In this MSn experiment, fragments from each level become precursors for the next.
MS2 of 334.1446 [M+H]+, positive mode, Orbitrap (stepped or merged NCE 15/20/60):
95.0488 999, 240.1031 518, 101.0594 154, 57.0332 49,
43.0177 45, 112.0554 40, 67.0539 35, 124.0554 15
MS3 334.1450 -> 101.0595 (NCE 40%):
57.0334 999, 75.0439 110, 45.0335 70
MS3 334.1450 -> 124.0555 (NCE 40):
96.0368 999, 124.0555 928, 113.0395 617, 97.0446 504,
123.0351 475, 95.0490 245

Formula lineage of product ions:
C18H21FNO4+ -(C13H12FNO2)-> C5H9O2+
C18H21FNO4+ -(C11H14O4)-> C7H7FN+
State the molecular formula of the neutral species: C18H20FNO4
Annotation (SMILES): Cc1ccc(CN(C(=O)C2OCCOC2C)c2ccc(F)cc2)o1
